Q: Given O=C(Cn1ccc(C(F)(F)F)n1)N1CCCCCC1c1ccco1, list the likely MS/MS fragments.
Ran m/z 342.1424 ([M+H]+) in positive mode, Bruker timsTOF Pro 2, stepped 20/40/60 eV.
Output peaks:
- Strong: 84.0813	149.0325	260.1010
- Medium: 81.0341	96.0813	131.0859	149.0964
Ion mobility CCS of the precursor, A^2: 172.6
